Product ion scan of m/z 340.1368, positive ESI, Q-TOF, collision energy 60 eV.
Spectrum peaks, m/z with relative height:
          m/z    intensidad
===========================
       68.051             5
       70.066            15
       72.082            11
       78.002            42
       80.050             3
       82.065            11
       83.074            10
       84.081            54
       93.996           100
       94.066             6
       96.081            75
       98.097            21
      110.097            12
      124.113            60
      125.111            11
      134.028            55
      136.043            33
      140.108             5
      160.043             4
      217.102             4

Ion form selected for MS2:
[M+H]+
Monoisotopic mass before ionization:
339.1286
Candidate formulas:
C12H25N3O4S2 (+2.6 ppm), C11H21N3O9 (+5.1 ppm), C14H21ClF3N3O (-8.8 ppm); 52 CHNOPSFCl formulas within 10 ppm
Formula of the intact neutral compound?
C12H25N3O4S2
Any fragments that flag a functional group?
84.081 = tetrahydropyridinium (piperidine type)
Functional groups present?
tertiary amine, sulfonamide, piperidine
Best-matching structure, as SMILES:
CNS(=O)(=O)CCCN1CCCC(N2CCCS2(=O)=O)C1
